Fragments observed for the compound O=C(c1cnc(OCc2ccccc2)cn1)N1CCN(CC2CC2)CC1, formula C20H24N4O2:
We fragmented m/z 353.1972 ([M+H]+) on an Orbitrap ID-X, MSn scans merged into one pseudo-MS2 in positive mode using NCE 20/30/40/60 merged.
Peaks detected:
#m/z (Th)	Abundance
55.0542	12
65.0385	18
91.0542	100
256.1081	27
299.1505	18
310.1552	9
353.1971	41
